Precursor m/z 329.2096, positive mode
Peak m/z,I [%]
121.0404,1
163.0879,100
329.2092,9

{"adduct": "[M+H]+", "neutral_mass": "328.2012", "formula": "C17H24N6O", "smiles": "c1(C(=O)N2CCC(Cn3ccnn3)CC2)ccc(NC(C)C)nc1", "instrument": "Bruker timsTOF Pro 2", "collision_energy": "20 eV", "ccs": "179.4"}
